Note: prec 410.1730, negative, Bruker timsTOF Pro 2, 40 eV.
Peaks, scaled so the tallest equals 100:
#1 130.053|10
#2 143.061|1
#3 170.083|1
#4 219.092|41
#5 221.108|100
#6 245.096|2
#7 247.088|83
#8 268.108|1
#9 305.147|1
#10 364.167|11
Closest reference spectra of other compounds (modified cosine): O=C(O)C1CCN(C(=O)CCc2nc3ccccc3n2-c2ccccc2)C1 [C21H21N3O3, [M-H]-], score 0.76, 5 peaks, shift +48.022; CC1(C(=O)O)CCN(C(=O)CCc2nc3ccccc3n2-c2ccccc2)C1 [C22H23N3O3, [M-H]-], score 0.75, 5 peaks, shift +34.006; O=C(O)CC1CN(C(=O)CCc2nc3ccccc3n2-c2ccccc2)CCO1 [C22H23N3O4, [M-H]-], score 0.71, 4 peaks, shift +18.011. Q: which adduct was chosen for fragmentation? [M+HCOO]-. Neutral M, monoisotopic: 365.1739. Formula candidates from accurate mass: C13H25ClFN7O2 (+1.6 ppm), C21H23N3O3 (+2.3 ppm), C13H27F4N3O2S (-3.3 ppm), C15H24N7O2P (+5.2 ppm), C18H25ClFN5 (-9.5 ppm); 53 CHNOPSFCl formulas within 10 ppm. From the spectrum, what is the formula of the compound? C21H23N3O3. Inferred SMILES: O=C(CCc1nc2ccccc2n1-c1ccccc1)NC1(CO)CCOC1.
